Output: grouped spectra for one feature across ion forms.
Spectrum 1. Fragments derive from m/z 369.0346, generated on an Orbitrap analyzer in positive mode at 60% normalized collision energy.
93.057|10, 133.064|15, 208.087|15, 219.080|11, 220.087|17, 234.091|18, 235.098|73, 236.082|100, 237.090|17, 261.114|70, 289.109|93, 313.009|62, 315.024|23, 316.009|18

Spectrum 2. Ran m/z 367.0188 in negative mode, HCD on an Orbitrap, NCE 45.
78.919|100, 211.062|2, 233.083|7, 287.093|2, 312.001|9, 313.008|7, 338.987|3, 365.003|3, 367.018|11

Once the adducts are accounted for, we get 368.0273 from 369.0346 as [M+H]+; 368.0261 from 367.0188 as [M-H]-.
formula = C17H13BrN4O
fragments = from the [M+H]+ precursor, 315.024 C14H12BrN4+, 313.009 C14H10BrN4+, 289.109 C17H13N4O+, 261.114 C16H13N4+, 235.098 C14H11N4+
np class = Alkaloids / Anthranilic acid alkaloids / Acridone alkaloids
smiles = C=CC(=O)Nc1ccc2ncnc(Nc3cccc(Br)c3)c2c1
